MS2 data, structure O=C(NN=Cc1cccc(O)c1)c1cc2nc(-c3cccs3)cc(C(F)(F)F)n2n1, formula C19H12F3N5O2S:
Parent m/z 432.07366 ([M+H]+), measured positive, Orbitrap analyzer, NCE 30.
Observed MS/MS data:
432.07355 7
314.02069 100
296.01148 2
295.02612 6
270.03094 3
120.04409 9
